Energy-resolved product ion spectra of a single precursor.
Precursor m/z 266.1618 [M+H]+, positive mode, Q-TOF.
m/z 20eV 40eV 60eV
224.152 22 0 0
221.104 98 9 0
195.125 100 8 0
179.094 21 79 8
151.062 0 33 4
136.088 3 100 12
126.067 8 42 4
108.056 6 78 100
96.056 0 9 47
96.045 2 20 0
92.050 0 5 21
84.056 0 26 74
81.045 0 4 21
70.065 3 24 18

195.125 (C9H15N4O+) dominates at low energy and 108.056 (C5H6N3+) at high energy.
Fragments	224.152 C10H18N5O+, 221.104 C10H13N4O2+, 195.125 C9H15N4O+, 179.094 C8H11N4O+, 136.088 C7H10N3+, 126.067 C5H8N3O+, 108.056 C5H6N3+, 96.056 C4H6N3+
Formula	C12H19N5O2
Smiles	C(C)(=O)Nc1ccn(C2CCN(C(=O)NCC)C2)n1
